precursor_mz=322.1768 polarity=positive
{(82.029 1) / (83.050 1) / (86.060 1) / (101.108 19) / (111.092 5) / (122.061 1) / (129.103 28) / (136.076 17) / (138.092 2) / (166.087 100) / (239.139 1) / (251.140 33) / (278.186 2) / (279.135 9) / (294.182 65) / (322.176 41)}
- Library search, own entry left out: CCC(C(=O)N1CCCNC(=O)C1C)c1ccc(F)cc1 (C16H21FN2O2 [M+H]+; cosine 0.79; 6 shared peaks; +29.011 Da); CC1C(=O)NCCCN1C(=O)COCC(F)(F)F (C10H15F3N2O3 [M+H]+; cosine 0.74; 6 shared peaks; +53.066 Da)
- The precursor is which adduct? [M+H]+
- Exact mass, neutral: 321.1689
- Top-ranked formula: C16H23N3O4
- Determine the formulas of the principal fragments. 294.182 C15H24N3O3+; 251.140 C13H19N2O3+; 166.087 C9H12NO2+; 129.103 C6H13N2O+; 101.108 C5H13N2+
- Substructures: amide, lactam
- Structure, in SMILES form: Cc1cc(C2(C(=O)N3CCCNC(=O)C3C)CCOCC2)on1
- Which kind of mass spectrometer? Bruker timsTOF Pro 2
- Which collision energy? 20 eV
- Collision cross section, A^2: 171.8
